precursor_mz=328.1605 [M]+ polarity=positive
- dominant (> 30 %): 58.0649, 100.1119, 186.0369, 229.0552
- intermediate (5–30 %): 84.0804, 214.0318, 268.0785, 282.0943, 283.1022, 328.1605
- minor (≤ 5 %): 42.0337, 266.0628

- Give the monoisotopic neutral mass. 328.1609
- Best-fit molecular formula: C19H24N2OS
- So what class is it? Phenothiazines
- Name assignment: Levomepromazine
- Structure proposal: COc1ccc2c(c1)N(CC(C)CN(C)C)c1ccccc1S2
- Which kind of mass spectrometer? Orbitrap ID-X, MSn scans merged into one pseudo-MS2
- Energy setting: stepped or merged NCE 20/30/40/60
